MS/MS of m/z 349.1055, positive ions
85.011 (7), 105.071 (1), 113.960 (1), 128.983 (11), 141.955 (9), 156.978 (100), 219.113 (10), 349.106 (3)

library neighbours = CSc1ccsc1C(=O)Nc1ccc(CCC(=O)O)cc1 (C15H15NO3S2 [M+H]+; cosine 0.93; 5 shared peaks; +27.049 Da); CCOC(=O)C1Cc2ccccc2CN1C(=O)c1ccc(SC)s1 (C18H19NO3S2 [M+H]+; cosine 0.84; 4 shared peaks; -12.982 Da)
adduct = [M+H]+
neutral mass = 348.0966
formula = C17H20N2O2S2
smiles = CSc1ccsc1C(=O)Nc1cccc(NC(=O)C(C)(C)C)c1
instrument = Bruker timsTOF Pro 2
collision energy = 20/40/60 eV combined
